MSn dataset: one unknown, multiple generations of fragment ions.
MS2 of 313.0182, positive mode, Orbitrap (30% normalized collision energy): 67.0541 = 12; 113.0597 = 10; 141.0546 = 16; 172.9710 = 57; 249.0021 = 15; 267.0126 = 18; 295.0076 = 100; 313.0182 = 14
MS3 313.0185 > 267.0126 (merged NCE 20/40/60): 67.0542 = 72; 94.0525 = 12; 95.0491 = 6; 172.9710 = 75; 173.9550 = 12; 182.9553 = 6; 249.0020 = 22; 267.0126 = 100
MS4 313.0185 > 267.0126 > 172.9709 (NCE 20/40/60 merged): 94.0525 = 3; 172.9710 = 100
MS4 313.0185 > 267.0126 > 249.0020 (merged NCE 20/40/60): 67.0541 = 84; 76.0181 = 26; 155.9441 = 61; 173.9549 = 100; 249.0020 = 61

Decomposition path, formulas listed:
C12H14BrN2O3+ -(CH2O2)-> C11H12BrN2O+ -(C6H6O)-> C5H6BrN2+
C12H14BrN2O3+ -(CH2O2)-> C11H12BrN2O+ -(H2O)-> C11H10BrN2+
adduct: [M+H]+
formula: C12H13BrN2O3
smiles: O=C(O)C1CCC(C(=O)Nc2ccc(Br)cn2)C1
